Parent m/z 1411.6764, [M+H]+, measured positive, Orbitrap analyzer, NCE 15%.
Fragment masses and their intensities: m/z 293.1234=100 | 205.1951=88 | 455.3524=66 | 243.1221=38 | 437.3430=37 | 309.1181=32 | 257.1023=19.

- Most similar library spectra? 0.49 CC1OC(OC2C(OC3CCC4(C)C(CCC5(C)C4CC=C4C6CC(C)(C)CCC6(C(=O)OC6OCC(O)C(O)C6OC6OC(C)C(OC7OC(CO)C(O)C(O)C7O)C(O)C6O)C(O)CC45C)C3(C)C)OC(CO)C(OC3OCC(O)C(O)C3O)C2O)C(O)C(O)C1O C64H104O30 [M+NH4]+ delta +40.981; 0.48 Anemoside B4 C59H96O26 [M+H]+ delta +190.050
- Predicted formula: C66H106O32
- Determine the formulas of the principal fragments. 309.1181 C12H21O9+, 293.1234 C12H21O8+, 257.1023 C12H17O6+
- Can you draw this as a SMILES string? C12(C(=O)OC3OC(CO)C(O)C(O)C3OC3OC(C)C(OC4OC(C)C(O)C(O)C4O)C(O)C3O)CCC(C)(C)CC1C1=CCC3C4(C)CCC(OC5OC(C(=O)O)C(O)C(O)C5OC5OC(CO)C(O)C(OC6OC(C)C(O)C(O)C6O)C5O)C(C)(CO)C4CCC3(C)C1(C)CC2
